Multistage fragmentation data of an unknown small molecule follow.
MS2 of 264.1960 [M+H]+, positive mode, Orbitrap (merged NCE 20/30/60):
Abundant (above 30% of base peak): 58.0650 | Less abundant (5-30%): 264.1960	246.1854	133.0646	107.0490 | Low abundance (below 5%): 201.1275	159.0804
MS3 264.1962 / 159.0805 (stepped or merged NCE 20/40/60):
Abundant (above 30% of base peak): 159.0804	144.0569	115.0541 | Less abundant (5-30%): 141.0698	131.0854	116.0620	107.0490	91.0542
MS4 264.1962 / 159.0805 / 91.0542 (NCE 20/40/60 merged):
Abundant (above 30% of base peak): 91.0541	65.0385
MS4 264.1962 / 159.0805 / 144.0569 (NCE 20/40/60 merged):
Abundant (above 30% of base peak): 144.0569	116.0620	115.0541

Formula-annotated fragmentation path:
C16H26NO2+, minus C5H15NO gives C11H11O+, minus C4H4O gives C7H7+
C16H26NO2+, minus C5H15NO gives C11H11O+, minus CH3 gives C10H8O+
Which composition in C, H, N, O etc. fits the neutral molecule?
C16H25NO2
Which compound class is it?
Alcohols and polyols
Name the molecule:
Desvenlafaxine
Give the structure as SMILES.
CN(C)CC(c1ccc(O)cc1)C1(O)CCCCC1
